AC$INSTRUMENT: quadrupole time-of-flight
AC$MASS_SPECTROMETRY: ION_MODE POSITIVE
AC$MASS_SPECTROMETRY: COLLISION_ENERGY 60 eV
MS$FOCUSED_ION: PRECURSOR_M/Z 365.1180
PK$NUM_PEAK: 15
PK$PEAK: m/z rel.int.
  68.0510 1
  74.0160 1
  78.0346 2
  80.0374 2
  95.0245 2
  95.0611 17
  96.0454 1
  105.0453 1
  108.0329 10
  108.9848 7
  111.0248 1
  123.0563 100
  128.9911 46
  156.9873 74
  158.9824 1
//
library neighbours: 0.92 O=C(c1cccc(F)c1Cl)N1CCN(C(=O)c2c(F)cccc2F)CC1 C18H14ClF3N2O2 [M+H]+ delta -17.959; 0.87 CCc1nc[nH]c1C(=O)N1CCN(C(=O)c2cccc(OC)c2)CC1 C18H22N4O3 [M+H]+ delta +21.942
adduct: [M+H]+
neutral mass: 364.1102
formula: C17H18ClFN4O2
fragments: 128.9911 C6H3ClF+
smiles: c1(F)ccc(C(=O)N2CCN(C(=O)c3cn[nH]c3CC)CC2)c(Cl)c1
